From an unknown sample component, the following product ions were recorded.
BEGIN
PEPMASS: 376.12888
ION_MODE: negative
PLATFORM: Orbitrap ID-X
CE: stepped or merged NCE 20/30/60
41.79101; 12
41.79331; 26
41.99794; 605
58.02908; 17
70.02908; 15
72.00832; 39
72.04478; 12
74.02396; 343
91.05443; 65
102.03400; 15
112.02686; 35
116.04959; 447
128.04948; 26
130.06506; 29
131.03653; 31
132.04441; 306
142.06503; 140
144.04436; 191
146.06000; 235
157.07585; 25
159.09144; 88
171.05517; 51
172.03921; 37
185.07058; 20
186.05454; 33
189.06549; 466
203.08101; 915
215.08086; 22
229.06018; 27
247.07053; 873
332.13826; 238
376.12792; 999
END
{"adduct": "[M-H]-", "formula": "C21H19N3O4", "smiles": "O=C(CN1Cc2ccccc2C1=O)NC(Cc1c[nH]c2ccccc12)C(=O)O"}
